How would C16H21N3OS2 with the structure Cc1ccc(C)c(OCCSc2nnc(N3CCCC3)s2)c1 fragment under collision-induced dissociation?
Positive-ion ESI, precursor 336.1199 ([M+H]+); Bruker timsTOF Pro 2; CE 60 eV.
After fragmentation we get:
|| m/e || int ||
|| 70.0651 || 48 ||
|| 71.9904 || 53 ||
|| 77.0385 || 46 ||
|| 79.0541 || 28 ||
|| 91.0544 || 21 ||
|| 97.0762 || 22 ||
|| 101.0169 || 11 ||
|| 102.0373 || 12 ||
|| 103.0544 || 21 ||
|| 105.0702 || 39 ||
|| 114.0374 || 100 ||
|| 188.0314 || 9 ||
Ion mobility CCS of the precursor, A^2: 182.0
